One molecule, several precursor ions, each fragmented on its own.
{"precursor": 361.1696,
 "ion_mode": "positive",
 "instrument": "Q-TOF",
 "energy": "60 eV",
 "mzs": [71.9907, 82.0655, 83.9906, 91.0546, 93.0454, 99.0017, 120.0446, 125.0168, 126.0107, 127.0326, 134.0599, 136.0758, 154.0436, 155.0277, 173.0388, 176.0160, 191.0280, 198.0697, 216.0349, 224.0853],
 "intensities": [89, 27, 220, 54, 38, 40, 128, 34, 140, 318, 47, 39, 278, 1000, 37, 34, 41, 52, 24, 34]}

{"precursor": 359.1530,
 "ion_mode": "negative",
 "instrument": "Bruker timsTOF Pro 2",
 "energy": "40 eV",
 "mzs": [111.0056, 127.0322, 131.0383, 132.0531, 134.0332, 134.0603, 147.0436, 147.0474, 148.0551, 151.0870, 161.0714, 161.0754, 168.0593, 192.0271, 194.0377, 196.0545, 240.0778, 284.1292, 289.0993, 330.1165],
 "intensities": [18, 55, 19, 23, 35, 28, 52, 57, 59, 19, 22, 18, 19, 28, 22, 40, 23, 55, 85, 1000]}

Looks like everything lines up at 360.1623 from 361.1696 as [M+H]+; 360.1603 from 359.1530 as [M-H]- neutral.
FORMULA	C18H24N4O2S
FRAGMENTS	from the [M+H]+ precursor, 155.0277 C6H7N2OS+; 154.0436 C6H8N3S+; 127.0326 C5H7N2S+; 126.0107 C4H4N3S+; 83.9906 C3H2NS+
SMILES	CCNc1nc(C(=O)N2CCN(c3ccccc3OCC)CC2)cs1
